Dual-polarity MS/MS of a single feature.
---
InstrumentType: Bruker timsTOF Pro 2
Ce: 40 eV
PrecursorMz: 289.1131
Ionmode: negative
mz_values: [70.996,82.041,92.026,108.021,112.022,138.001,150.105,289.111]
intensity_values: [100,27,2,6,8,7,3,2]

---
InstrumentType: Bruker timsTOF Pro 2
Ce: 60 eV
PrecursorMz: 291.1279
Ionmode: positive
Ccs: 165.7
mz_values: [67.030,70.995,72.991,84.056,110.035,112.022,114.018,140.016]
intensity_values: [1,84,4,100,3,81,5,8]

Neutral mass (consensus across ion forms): 290.1204 from 289.1131 as [M-H]-, 290.1206 from 291.1279 as [M+H]+
Q: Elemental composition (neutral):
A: C14H18N4OS
Q: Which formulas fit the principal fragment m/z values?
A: from the [M+H]+ precursor, 140.016 C6H6NOS+, 112.022 C5H6NS+, 110.035 C4H4N3O+, 84.056 C3H6N3+
Q: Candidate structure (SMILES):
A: c1sc(C)nc1CC(=O)Nc1ccnn1C1CCCC1
